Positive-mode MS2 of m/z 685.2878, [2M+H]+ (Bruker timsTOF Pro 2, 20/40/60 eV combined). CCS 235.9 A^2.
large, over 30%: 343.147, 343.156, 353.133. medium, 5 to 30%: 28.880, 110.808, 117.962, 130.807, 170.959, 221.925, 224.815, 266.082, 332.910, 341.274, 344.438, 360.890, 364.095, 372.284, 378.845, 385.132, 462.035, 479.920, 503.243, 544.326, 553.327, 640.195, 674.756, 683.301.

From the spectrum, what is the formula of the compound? C14H17F3N6O
Formula, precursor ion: C28H35F6N12O2+
